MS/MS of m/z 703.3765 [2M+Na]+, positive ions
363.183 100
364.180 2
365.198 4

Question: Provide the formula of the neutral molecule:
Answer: C16H28N4O2S
Question: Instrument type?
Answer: Bruker timsTOF Pro 2
Question: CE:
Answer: 40 eV
Question: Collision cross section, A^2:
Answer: 267.6
